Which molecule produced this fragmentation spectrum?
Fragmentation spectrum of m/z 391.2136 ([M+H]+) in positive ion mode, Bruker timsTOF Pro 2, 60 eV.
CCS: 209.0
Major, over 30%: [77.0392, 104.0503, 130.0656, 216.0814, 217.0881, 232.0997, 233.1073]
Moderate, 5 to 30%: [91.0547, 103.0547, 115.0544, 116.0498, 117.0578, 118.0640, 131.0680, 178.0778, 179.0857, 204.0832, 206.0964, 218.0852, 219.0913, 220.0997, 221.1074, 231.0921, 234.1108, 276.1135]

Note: [M+H]+ assumed; M = 391.2136 - 1.0073 = 390.2063 Da.
Entry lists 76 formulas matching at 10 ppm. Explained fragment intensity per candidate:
C23H26N4O2 +1.9 ppm, 97%
C13H24F2N10O2 +2.9 ppm, 81%
C15H30N6O4S +3.6 ppm, 78%
Most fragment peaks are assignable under C23H26N4O2, so it is kept (+1.9 ppm, RDBE 13).
Top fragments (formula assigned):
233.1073 C16H13N2+, loss of C7H14N2O2
232.0997 C16H12N2+, loss of C7H15N2O2
221.1074 C15H13N2+, loss of C8H14N2O2
217.0881 C16H11N+, loss of C7H16N3O2
216.0814 C16H10N+, loss of C7H17N3O2
104.0503 C7H6N+, loss of C16H21N3O2
77.0392 C6H5+, loss of C17H22N4O2; phenyl
Parts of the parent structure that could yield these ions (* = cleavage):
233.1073 *Cc1cn(-c2ccccc2)nc1-c1ccccc1
232.0997 *Cc1cn(-c2ccccc2)nc1-c1ccccc1
221.1074 *c1cn(-c2ccccc2)nc1-c1ccccc1
Confirmed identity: 3-[(1,3-diphenyl-1H-pyrazol-4-yl)methyl]-1-(4-hydroxycyclohexyl)urea, C23H26N4O2, O=C(NCc1cn(-c2ccccc2)nc1-c1ccccc1)NC1CCC(O)CC1
